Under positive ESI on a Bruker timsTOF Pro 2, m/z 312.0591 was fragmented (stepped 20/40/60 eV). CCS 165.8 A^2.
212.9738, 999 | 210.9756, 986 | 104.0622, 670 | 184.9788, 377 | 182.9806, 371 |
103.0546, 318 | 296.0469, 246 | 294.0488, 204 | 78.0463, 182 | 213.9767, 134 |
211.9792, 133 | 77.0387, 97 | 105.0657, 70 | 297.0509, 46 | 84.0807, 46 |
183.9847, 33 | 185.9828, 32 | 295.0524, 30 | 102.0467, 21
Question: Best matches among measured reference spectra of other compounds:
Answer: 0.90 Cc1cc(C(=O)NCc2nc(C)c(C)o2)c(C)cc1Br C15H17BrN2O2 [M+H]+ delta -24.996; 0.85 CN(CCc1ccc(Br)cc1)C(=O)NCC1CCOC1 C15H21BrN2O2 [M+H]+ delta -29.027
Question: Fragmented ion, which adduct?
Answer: [M+H]+
Question: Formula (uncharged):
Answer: C14H18BrNO2
Question: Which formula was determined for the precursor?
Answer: C14H19BrNO2+
Question: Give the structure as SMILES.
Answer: Cc1cc(C(=O)NCC2(O)CCC2)c(C)cc1Br
